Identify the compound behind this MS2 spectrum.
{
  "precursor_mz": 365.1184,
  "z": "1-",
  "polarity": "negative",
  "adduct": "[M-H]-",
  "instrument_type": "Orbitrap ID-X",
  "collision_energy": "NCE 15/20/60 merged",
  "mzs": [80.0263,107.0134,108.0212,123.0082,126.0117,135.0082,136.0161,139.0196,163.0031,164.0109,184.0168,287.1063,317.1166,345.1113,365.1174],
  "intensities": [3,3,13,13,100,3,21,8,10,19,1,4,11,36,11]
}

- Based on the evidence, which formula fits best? C22H19FO4
- Write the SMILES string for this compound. c1ccc(COc2ccc(OCC(=O)O)c(F)c2)cc1-c1ccccc1C
